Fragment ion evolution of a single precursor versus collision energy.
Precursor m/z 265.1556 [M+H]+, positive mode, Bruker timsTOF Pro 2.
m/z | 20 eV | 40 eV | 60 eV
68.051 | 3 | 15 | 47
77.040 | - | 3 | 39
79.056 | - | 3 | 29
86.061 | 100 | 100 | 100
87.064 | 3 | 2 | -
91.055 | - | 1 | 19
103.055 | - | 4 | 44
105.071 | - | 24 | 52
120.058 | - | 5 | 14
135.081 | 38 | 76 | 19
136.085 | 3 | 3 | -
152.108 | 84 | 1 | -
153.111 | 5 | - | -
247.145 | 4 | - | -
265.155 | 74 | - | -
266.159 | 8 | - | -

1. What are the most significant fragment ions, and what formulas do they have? 152.108 C9H14NO+, 135.081 C9H11O+, 120.058 C8H8O+, 105.071 C8H9+, 103.055 C8H7+, 91.055 C7H7+, 86.061 C4H8NO+, 79.056 C6H7+
2. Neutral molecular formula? C14H20N2O3
3. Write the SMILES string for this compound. COc1cccc(CCNC(=O)C2CC(O)CN2)c1
